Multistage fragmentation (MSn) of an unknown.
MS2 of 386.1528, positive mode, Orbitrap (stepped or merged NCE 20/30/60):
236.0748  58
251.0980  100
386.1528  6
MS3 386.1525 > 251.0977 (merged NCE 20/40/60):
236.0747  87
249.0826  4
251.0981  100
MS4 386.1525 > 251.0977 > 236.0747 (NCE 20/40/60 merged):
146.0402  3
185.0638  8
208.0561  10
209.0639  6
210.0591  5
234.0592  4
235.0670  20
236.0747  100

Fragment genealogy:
C21H17FN7+ -(C5H5N5)-> C16H12FN2+ -(CH3)-> C15H9FN2+
{"adduct": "[M+H]+", "formula": "C21H16FN7", "smiles": "CC(Nc1ncnc2nc[nH]c12)c1cc2ccc(F)cc2nc1-c1ccccn1"}
